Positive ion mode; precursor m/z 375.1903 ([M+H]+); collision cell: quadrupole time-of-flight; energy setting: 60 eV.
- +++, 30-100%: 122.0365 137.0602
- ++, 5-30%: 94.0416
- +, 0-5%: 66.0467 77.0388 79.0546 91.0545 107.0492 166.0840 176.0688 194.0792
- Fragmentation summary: 137.0602 C8H9O2+; 122.0365 C7H6O2+; 94.0416 C6H6O+
- The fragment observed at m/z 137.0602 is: C8H9O2+
- Which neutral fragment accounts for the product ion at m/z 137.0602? C10H17F3N2O
- Formula: C18H25F3N2O3
- Predicted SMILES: CCOc1ccc(CNC(=O)C2CCN(CC(F)(F)F)CC2)cc1OC
